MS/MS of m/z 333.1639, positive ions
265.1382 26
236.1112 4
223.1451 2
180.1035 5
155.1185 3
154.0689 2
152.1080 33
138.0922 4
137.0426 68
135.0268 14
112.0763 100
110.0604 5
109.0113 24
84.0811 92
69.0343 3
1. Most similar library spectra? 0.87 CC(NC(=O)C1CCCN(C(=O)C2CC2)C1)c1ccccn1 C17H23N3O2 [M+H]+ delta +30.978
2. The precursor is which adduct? [M+H]+
3. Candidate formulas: C18H24N2O2S (+2.3 ppm), C12H24ClF3N4O (-7.4 ppm), C13H22F2N6S (-8.6 ppm), C15H25F5S (-9.3 ppm); 53 CHNOPSFCl formulas within 10 ppm
4. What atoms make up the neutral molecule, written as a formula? C18H24N2O2S
5. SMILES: O=C(NCCSc1ccccc1)C1CCCN(C(=O)C2CC2)C1
6. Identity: 1-cyclopropanecarbonyl-N-[2-(phenylsulfanyl)ethyl]piperidine-3-carboxamide
7. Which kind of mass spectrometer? Bruker timsTOF Pro 2
8. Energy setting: 40 eV
9. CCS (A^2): 178.8
